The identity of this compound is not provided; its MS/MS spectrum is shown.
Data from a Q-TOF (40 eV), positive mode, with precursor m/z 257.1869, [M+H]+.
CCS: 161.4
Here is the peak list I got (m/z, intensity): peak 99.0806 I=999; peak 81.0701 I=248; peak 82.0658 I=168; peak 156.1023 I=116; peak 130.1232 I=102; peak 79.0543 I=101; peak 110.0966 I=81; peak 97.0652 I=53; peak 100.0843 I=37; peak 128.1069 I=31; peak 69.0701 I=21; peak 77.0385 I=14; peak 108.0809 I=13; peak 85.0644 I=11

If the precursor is [M+H]+, then M = 257.1869 - 1.0073 = 256.1796 Da.
Got 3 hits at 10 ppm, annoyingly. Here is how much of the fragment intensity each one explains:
C13H24N2O3 +3.6 ppm, 97%
C11H21FN6 -6.0 ppm, 33%
C13H24F4 -7.0 ppm, 0%
Discriminating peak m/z 156.1023: C13H24N2O3 explains as C8H14NO2+; C11H21FN6 has no candidate.
C13H24N2O3 (+3.6 ppm, RDBE 3) gives the best fit to the product ions.
Fragment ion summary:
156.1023 C8H14NO2+, loss of C5H11NO
130.1232 C7H16NO+, loss of C6H9NO2
128.1069 C7H14NO+, loss of C6H11NO2
110.0966 C7H12N+, loss of C6H13NO3
99.0806 C6H11O+, loss of C7H14N2O2
97.0652 C6H9O+, loss of C7H16N2O2
82.0658 C5H8N+, loss of C8H17NO3
81.0701 C6H9+, loss of C7H16N2O3
79.0543 C6H7+, loss of C7H18N2O3
Annotated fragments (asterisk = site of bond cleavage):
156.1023 *C(=O)N(C)CC1CCOCC1
130.1232 *N(C)CC1CCOCC1
128.1069 *N(C)CC1CCOCC1
99.0806 *CC1CCOCC1
Confirmed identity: 3-methyl-1-(oxan-4-yl)-3-[(oxan-4-yl)methyl]urea, C13H24N2O3, CN(CC1CCOCC1)C(=O)NC1CCOCC1
